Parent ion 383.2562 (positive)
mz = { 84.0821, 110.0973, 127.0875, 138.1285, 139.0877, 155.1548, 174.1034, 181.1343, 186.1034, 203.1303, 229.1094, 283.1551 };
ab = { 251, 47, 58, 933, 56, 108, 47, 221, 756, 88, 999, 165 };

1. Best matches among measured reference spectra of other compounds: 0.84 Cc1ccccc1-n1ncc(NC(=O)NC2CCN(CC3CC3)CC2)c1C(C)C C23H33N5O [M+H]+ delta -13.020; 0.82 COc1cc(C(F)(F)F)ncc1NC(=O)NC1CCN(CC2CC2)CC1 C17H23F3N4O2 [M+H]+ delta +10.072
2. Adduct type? [M+H]+
3. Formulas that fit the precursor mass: C21H30N6O (+2.1 ppm), C20H35ClN4O (-2.7 ppm), C15H32F2N6O3 (-3.9 ppm), C18H36F2N2O2S (+6.2 ppm); 36 CHNOPSFCl formulas within 10 ppm
4. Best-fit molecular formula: C21H30N6O
5. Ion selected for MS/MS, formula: C21H31N6O+
6. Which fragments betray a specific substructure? 84.0821 = tetrahydropyridinium (piperidine type)
7. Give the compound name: 1-[1-(cyclopropylmethyl)piperidin-4-yl]-3-{[6-(3,5-dimethyl-1H-pyrazol-1-yl)pyridin-3-yl]methyl}urea
8. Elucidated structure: Cc1cc(C)n(-c2ccc(CNC(=O)NC3CCN(CC4CC4)CC3)cn2)n1
9. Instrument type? Bruker timsTOF Pro 2
10. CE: 40 eV
11. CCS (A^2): 192.6
